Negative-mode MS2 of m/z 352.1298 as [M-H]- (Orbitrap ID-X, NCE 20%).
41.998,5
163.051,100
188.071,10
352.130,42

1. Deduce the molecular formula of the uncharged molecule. C19H19N3O4
2. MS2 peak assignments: 188.071 C11H10NO2-, 163.051 C8H7N2O2-, 41.998 CNO-
3. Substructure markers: 41.998 = cyanate
4. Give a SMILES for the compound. COc1cccc(N2CC(NC(=O)c3cccc(C(N)=O)c3)CC2=O)c1
